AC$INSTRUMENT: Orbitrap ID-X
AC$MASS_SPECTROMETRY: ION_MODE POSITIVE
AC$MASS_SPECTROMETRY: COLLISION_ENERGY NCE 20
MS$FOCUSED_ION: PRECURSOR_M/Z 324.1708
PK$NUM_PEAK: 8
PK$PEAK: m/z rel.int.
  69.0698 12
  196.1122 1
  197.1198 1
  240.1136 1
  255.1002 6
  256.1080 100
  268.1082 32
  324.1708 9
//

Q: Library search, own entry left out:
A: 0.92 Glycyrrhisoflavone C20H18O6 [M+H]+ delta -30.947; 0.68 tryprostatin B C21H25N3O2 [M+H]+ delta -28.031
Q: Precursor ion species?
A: [M+H]+
Q: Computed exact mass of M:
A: 323.1634
Q: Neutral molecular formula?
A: C19H21N3O2
Q: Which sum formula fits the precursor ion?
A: C19H22N3O2+
Q: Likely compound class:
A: Organic acids and derivatives > Carboxylic acids and derivatives > Amino acids, peptides, and analogues
Q: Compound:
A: neoechinulin A
Q: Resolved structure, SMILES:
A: C=CC(C)(C)c1[nH]c2ccccc2c1C=C1NC(=O)C(C)NC1=O
